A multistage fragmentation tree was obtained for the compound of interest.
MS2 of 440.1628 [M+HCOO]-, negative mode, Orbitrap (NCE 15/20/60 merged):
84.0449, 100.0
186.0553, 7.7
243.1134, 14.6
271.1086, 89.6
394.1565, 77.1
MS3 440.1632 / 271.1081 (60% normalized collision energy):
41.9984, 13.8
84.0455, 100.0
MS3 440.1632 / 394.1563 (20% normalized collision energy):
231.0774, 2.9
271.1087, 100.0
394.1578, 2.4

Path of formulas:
C23H23FN3O5-, minus C8H8FNO2 gives C15H15N2O3-
C23H23FN3O5-, minus CH2O2 gives C22H21FN3O3-
{"formula": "C22H22FN3O3", "smiles": "O=C(Nc1ccc(CN2CCCC2=O)cc1)C1CC(=O)N(c2ccccc2F)C1"}
